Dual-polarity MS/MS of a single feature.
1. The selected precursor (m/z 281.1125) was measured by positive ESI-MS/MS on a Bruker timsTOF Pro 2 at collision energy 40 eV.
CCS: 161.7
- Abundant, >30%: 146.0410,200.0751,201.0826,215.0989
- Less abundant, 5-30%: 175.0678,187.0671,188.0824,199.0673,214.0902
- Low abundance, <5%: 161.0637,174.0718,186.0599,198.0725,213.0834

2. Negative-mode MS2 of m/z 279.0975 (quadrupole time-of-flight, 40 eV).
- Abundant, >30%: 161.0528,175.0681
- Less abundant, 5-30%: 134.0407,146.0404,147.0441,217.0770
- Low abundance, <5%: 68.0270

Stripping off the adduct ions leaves 280.1052 from 281.1125 as [M+H]+; 280.1048 from 279.0975 as [M-H]-.
- Which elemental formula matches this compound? C14H17FN2OS
- Which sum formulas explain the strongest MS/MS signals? from the [M+H]+ precursor, 215.0989 C13H12FN2+, 201.0826 C12H10FN2+, 200.0751 C12H9FN2+, 175.0678 C10H8FN2+, 146.0410 C9H5FN+
- Connectivity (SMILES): CSCC(C)(O)CNc1ccc2ccc(F)cc2n1
